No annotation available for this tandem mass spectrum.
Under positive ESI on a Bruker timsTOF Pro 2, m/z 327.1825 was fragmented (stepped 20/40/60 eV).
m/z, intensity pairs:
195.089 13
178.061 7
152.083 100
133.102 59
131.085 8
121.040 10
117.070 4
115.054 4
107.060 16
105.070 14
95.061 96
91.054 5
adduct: [M+H]+
formula: C18H22N4O2
smiles: Cc1cc(C)cc(C(C)NC(=O)NCC(=O)Nc2cccnc2)c1
